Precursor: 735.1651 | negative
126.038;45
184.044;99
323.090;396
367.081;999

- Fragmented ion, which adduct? [2M-H]-
- Which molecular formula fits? C16H20N2O4S2
- Translate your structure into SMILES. O=S(=O)(NCCc1sc(C)nc1C)c1cc(C(=O)O)c(C)cc1C
- Which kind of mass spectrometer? Bruker timsTOF Pro 2
- Energy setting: stepped 20/40/60 eV
- CCS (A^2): 258.7
